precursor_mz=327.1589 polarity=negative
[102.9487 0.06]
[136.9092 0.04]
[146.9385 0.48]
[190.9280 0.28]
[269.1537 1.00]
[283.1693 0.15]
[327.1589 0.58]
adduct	[M-H]-
formula	C20H24O4
precursor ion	C20H23O4-
fragments	283.1693 C19H23O2-; 269.1537 C18H21O2-
smiles	Cc1cc(OCC(=O)O)cc(C)c1Cc1ccc(O)c(C(C)C)c1
name	Sobetirome
instrument	Orbitrap ID-X
collision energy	NCE 20
